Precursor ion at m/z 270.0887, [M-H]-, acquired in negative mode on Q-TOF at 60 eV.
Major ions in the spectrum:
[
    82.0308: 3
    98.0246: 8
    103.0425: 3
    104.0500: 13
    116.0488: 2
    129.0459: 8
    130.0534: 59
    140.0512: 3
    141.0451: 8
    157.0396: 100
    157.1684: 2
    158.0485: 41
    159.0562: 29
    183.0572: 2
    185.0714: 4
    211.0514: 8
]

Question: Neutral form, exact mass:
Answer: 271.0957
Question: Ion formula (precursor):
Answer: C14H12N3O3-
Question: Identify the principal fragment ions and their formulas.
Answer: 211.0514 C12H7N2O2-; 159.0562 C9H7N2O-; 158.0485 C9H6N2O-; 157.0396 C9H5N2O-; 141.0451 C9H5N2-; 130.0534 C8H6N2-; 104.0500 C7H6N-; 98.0246 C4H4NO2-
Question: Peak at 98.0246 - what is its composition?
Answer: C4H4NO2-
Question: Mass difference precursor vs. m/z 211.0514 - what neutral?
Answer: C2H5NO
Question: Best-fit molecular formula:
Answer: C14H13N3O3
Question: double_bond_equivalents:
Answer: 10
Question: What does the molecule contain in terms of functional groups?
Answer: amide, lactam, benzene ring
Question: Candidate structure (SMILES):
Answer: O=C1CC(C(=O)Nc2ccc(-c3cnco3)cc2)CN1
Question: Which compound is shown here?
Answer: N-[4-(1,3-oxazol-5-yl)phenyl]-5-oxopyrrolidine-3-carboxamide
